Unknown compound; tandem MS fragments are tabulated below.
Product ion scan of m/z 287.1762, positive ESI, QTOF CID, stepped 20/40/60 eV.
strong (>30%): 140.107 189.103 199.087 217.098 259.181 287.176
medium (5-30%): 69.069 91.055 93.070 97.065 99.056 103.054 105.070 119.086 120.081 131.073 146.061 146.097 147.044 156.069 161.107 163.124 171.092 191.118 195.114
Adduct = [M+H]+
Formula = C17H22N2O2
Name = 4-[2-(1-methylcyclopropyl)acetyl]-3-(3-methylphenyl)piperazin-2-one
Smiles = C(=O)(CC1(C)CC1)N1CCNC(=O)C1c1cccc(C)c1
